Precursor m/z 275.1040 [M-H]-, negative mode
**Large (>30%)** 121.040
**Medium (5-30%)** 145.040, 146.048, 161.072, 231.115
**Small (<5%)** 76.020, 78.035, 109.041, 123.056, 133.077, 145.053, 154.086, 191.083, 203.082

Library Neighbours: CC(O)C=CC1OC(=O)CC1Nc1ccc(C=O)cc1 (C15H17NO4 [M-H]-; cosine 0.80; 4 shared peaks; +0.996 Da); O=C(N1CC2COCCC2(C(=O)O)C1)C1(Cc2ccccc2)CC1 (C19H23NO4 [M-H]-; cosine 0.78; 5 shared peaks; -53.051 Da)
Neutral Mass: 276.1110
Formula: C14H16N2O4
Precursor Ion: C14H15N2O4-
Smiles: C(=O)(NC1COC2(CCC2)C1)c1ccc(C(=O)O)cn1
Instrument: Bruker timsTOF Pro 2
Collision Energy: 40 eV
Ccs: 175.5
